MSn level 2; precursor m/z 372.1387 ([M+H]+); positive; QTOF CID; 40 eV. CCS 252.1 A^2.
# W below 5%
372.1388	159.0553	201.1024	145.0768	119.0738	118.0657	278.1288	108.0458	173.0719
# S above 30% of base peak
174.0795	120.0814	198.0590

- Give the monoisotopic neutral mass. 371.1304
- Elemental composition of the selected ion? C19H22N3O3S+
- Write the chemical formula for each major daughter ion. 198.0590 C9H12NO2S+; 174.0795 C10H10N2O+; 120.0814 C8H10N+
- What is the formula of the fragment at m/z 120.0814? C8H10N+
- What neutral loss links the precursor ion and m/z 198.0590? C10H10N2O
- What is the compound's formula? C19H21N3O3S
- Candidate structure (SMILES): CC(Nc1ccc2nc(C3CC3)oc2c1)c1ccc(NS(C)(=O)=O)cc1
